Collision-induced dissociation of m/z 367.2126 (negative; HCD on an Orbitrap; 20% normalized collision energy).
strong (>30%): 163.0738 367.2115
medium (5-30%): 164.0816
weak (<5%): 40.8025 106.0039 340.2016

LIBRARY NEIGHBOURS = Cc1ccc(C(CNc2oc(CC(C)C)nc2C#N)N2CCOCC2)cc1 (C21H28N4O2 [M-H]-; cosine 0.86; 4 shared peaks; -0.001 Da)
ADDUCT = [M-H]-
FORMULA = C21H28N4O2
FRAGMENTS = 164.0816 C8H10N3O-; 163.0738 C8H9N3O-
RDBE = 10
SMILES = Cc1ccc(C(CNc2oc(C(C)(C)C)nc2C#N)N2CCOCC2)cc1
